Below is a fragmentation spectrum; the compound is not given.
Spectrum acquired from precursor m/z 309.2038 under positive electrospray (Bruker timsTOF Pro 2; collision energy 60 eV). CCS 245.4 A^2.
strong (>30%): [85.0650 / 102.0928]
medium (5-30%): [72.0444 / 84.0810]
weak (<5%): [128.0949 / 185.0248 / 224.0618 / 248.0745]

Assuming [M+H]+, what neutral mass results? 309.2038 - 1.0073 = 308.1965 Da.
Of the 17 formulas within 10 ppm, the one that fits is C14H24N6O2 (+1.5 ppm, RDBE 6).
Annotated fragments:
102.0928 C5H12NO+, loss of C9H13N5O
85.0650 C5H9O+, loss of C9H16N6O
84.0810 C5H10N+, loss of C9H15N5O2
72.0444 C3H6NO+, loss of C11H19N5O
Substructures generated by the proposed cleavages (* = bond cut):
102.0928 *NC(=O)CC(C)C
85.0650 *C(=O)CC(C)C
Record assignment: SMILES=CC(C)CC(=O)NCCC(=O)NC(C)c1nnnn1C1CC1; formula=C14H24N6O2
